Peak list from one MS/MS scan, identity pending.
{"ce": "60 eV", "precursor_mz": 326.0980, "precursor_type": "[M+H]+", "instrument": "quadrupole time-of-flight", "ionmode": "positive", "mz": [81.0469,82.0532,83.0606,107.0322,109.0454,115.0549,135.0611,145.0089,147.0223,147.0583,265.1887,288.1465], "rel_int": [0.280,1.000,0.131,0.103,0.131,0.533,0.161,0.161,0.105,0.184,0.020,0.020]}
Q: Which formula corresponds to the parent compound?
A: C14H16FN3O3S
Q: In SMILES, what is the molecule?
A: C1C(O)CN(S(=O)(=O)c2cnn(C)c2)C1c1ccc(F)cc1
Q: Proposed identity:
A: 5-(4-fluorophenyl)-1-[(1-methyl-1H-pyrazol-4-yl)sulfonyl]pyrrolidin-3-ol
